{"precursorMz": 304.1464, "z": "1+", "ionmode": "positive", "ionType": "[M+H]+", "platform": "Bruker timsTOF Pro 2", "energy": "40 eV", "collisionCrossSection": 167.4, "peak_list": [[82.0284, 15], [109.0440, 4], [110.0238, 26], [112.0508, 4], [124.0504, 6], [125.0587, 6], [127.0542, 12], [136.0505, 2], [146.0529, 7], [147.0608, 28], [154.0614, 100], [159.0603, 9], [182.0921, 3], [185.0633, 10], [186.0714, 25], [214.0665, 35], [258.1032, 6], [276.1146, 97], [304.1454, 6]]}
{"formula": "C16H18FN3O2", "groups": "alcohol, aniline nitrogen, benzene ring, pyrrolidine, pyrimidine, aryl fluoride", "smiles": "CCOc1cc(N2CC(O)CC2c2cccc(F)c2)ncn1"}
